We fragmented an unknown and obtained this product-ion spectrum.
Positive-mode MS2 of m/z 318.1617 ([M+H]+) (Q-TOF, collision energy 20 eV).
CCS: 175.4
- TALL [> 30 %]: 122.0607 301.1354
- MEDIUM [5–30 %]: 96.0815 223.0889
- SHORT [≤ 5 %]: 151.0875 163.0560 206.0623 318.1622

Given [M+H]+, one obtains M = 318.1617 - 1.0073 = 317.1544 Da.
Taking C17H20FN3O2 from the 30 candidates at 10 ppm (+1.5 ppm error, RDBE 9).
Interpreting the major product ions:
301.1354 C17H18FN2O2+, loss of ammonia (H3N)
223.0889 C11H12FN2O2+, loss of C6H9N
206.0623 C11H9FNO2+, loss of C6H12N2
96.0815 C6H10N+, loss of C11H11FN2O2
Fragmentation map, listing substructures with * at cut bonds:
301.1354 *C(=O)C(CNC(=O)c1ccc(C)n1C)Cc1ccc(F)cc1
223.0889 *C(=O)NCC(Cc1ccc(F)cc1)C(N)=O
206.0623 *C(=O)NCC(Cc1ccc(F)cc1)C(*)=O
96.0815 *c1ccc(C)n1C
Output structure C(NC(=O)c1ccc(C)n1C)C(Cc1ccc(F)cc1)C(N)=O, formula C17H20FN3O2.
